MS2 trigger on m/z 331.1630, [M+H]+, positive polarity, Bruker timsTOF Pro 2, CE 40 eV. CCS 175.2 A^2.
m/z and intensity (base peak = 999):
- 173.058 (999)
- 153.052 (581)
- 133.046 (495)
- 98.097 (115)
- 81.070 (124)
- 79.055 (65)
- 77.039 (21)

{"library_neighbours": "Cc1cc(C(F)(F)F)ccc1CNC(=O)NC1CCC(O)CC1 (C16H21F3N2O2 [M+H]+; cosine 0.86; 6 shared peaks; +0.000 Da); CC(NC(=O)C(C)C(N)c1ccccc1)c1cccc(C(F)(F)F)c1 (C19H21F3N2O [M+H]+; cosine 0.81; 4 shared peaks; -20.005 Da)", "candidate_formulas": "C12H27ClN2O6 (-0.1 ppm), C16H21F3N2O2 (+0.6 ppm), C14H26F3O3P (-4.4 ppm), C22H19FN2 (+7.6 ppm), C18H28ClFS (-8.2 ppm); 45 CHNOPSFCl formulas within 10 ppm", "formula": "C16H21F3N2O2", "fragments": "173.058 C9H8F3+; 98.097 C6H12N+; 81.070 C6H9+", "smiles": "N(C(=O)NC1CCC(O)CC1)C(C)c1ccc(C(F)(F)F)cc1"}
